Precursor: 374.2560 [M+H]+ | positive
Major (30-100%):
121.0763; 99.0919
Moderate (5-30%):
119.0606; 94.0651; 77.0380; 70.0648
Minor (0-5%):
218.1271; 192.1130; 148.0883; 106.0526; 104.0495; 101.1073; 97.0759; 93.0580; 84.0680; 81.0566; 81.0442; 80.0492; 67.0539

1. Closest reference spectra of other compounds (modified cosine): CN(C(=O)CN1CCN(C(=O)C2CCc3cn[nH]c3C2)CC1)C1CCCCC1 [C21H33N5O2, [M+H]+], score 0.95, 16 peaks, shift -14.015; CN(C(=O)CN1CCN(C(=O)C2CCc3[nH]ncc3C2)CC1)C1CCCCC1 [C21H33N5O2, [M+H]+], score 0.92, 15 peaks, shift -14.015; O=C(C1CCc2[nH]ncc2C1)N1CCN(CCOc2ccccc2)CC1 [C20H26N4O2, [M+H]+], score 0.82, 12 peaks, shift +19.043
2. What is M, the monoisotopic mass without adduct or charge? 373.2478
3. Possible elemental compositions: C20H31N5O2 (+2.5 ppm), C20H39NOS2 (+3.8 ppm), C25H31N3 (-8.2 ppm); 19 CHNOPSFCl formulas within 10 ppm
4. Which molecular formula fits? C20H31N5O2
5. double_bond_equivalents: 8
6. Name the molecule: N-cyclohexyl-2-[4-(4,5,6,7-tetrahydro-1H-indazole-6-carbonyl)piperazin-1-yl]acetamide
7. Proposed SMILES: C1CN(CC(=O)NC2CCCCC2)CCN1C(=O)C1CCc2cn[nH]c2C1
8. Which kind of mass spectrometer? Bruker timsTOF Pro 2
9. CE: 60 eV
10. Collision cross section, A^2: 193.9
